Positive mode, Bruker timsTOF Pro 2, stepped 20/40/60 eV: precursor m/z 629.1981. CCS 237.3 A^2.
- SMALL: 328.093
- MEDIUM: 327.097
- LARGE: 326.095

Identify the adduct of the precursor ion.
[2M+Na]+
What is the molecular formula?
C15H17N3O2S
